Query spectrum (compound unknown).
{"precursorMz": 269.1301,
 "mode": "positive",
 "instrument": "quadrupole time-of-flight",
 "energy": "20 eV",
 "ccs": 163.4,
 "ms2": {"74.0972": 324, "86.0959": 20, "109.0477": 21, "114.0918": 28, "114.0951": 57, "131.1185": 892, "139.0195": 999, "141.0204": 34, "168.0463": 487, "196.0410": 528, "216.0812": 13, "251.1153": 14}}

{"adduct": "[M+H]+", "neutral_mass": "268.1223", "precursor_ion": "C13H18FN2O3+", "fragments": "196.0410 C9H7FNO3+, 168.0463 C8H7FNO2+, 141.0204 C9H3NO+, 139.0195 C7H4FO2+, 131.1185 C6H15N2O+, 74.0972 C4H12N+", "formula": "C13H17FN2O3", "rdbe": "6", "groups": "amide, phenol, benzene ring, aryl fluoride", "smiles": "CC(C)CNC(=O)CNC(=O)c1cc(F)ccc1O"}
